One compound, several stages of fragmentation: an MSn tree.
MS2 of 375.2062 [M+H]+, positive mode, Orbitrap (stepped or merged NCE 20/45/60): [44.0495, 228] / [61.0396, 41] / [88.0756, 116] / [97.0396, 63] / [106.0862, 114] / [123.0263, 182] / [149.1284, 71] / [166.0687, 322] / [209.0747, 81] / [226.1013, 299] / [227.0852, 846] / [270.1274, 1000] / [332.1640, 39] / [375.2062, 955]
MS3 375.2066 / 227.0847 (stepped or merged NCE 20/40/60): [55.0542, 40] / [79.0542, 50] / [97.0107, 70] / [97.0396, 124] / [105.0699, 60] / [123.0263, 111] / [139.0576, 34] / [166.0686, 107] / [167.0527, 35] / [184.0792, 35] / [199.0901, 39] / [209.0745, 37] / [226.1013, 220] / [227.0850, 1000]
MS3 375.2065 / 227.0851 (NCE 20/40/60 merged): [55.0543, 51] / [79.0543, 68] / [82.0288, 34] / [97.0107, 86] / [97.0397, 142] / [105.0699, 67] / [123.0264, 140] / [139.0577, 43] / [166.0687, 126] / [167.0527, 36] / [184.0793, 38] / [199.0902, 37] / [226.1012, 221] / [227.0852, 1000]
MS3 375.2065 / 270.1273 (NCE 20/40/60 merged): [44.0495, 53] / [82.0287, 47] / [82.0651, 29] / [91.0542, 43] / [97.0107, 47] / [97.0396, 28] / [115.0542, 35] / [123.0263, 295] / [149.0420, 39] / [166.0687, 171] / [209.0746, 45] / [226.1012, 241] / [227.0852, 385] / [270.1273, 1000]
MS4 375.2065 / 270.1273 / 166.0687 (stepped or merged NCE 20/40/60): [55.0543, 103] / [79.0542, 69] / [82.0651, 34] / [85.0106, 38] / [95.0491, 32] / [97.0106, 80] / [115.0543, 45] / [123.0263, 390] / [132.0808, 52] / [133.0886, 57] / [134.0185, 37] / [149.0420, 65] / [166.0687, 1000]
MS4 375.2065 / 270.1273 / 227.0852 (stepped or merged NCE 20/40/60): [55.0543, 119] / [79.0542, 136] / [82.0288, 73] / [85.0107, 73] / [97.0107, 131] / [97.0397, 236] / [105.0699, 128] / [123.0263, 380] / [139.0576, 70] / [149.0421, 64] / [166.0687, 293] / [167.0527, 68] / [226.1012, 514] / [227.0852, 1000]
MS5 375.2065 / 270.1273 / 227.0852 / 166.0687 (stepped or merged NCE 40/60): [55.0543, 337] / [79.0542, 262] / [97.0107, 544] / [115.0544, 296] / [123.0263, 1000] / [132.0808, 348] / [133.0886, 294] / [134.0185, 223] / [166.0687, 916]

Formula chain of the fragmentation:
C16H31N4O4S+, minus C6H16N2O2 gives C10H15N2O2S+
C16H31N4O4S+, minus C6H16N2O2 gives C10H15N2O2S+
C16H31N4O4S+, minus C4H11NO2 gives C12H20N3O2S+, minus C3H8N2O2 gives C9H12NS+
C16H31N4O4S+, minus C4H11NO2 gives C12H20N3O2S+, minus C2H5N gives C10H15N2O2S+, minus CH3NO2 gives C9H12NS+
formula: C16H30N4O4S
smiles: C1(=O)NC2CSC(CCCCC(=O)NCCOCCOCCN)C2N1
